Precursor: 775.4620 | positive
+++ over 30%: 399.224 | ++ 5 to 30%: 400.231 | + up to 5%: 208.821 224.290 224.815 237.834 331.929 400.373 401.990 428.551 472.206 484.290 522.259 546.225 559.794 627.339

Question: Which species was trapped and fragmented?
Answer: [2M+Na]+
Question: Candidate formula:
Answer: C21H32N2O4
Question: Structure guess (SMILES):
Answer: COc1ccccc1COC1CCN(C(=O)COC2CCN(C)CC2)CC1
Question: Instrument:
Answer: Bruker timsTOF Pro 2
Question: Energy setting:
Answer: 60 eV
Question: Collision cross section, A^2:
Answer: 284.7
